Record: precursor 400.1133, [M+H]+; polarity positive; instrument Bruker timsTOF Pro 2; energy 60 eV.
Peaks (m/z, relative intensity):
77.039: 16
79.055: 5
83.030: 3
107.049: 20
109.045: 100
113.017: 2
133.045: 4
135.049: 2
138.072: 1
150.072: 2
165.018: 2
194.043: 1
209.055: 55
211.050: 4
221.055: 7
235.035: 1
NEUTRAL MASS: 399.1053
FORMULA: C20H18FN3O3S
RDBE: 13
SMILES: O=C(COc1ccccc1)NCC(=O)Nc1ncc(Cc2ccccc2F)s1
